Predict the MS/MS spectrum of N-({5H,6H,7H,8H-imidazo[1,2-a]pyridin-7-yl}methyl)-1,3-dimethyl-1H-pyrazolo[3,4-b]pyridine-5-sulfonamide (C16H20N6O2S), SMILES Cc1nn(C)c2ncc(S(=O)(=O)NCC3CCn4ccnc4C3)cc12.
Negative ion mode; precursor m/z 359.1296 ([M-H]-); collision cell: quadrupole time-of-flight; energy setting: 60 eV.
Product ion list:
Large [> 30 %]: m/z 146.0724 [C8H8N3-]
Medium [5–30 %]: m/z 225.0505 225.0465 210.0345 [C8H8N3O2S-] 178.0081 [C7H4N3OS-] 150.0127 [C6H4N3S-] 146.0618 77.9671 [NO2S-]
